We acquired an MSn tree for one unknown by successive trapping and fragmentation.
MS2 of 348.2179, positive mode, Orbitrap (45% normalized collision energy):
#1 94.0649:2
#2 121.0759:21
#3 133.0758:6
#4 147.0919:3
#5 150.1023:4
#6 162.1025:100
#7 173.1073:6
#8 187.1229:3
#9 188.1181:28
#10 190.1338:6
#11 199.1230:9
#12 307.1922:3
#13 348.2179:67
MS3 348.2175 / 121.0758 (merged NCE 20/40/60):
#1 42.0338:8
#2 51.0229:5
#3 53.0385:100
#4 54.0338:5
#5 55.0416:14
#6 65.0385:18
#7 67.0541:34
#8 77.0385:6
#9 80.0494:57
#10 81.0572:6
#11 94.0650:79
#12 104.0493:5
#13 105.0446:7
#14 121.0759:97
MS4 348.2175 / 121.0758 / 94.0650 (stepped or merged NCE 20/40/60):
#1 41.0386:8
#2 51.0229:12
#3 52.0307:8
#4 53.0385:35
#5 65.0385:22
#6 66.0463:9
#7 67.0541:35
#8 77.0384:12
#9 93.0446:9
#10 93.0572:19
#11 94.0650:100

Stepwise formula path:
C21H26N5+, minus C14H17N3 gives C7H9N2+, minus CHN gives C6H8N+
- Ionized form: [M+H]+
- Proposed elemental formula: C21H25N5
- Molecular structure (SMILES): Cc1nc2c(c(N3CC(n4c(C(C)C)nc5ccccc54)C3)n1)CCC2
